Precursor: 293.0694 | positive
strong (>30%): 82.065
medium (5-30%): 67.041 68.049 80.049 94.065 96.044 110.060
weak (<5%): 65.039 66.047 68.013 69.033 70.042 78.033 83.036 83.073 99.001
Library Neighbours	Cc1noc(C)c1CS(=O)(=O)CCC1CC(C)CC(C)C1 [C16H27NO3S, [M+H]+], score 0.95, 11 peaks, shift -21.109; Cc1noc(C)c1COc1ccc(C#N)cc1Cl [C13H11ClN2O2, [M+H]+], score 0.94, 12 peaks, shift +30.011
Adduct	[M+H]+
Formula	C14H13ClN2O3
Groups	methoxy; nitrile; benzene ring; aryl chloride
Smiles	COc1cc(C#N)cc(Cl)c1OCc1c(C)noc1C
Instrument	Bruker timsTOF Pro 2
Collision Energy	60 eV
Ccs	169.1
